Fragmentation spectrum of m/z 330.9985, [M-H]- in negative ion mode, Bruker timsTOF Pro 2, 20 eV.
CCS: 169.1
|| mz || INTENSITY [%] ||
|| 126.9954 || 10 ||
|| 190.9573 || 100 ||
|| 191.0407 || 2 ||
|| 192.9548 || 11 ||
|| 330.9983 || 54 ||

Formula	C12H13ClN2O3S2
Groups	phenol; sulfonamide; benzene ring; thiazole; aryl chloride
Smiles	Cc1ncsc1CN(C)S(=O)(=O)c1cccc(Cl)c1O
